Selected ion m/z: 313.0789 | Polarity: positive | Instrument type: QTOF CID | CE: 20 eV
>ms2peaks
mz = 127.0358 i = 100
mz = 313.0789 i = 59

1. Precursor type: [M+H]+
2. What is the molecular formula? C17H10F2N2O2
3. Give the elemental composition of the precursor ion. C17H11F2N2O2+
4. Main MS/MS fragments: 127.0358 C7H5F2+
5. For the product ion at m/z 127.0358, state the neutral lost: C10H6N2O2
6. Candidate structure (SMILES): O=c1c2oc3ccccc3c2ncn1Cc1ccc(F)c(F)c1
